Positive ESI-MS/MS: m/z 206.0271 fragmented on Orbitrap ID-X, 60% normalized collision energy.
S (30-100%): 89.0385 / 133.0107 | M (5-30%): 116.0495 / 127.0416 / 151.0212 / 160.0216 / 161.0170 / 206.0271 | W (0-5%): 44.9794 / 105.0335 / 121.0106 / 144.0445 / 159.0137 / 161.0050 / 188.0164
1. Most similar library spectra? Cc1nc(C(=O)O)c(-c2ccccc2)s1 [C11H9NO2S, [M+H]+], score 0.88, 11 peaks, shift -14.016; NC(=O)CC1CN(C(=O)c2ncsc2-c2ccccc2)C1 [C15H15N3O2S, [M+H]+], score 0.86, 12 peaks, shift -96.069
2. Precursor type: [M+H]+
3. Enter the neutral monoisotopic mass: 205.0197
4. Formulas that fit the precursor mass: C10H7NO2S (+0.4 ppm), C8HF2N5 (-0.9 ppm), C5H10F3NS2 (-4.2 ppm), C5H8ClN5S (+4.5 ppm); 5 CHNOPSFCl formulas within 5 ppm
5. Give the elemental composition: C10H7NO2S
6. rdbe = 8
7. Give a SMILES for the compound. c1ccccc1-c1scnc1C(=O)O
